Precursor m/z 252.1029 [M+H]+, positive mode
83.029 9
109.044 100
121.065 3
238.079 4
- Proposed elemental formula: C13H14FNO3
- Annotated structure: CN(Cc1ccc(F)cc1)C(=O)C1(C(=O)O)CC1
- Instrument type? Orbitrap ID-X
- Collision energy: NCE 15/20/60 merged
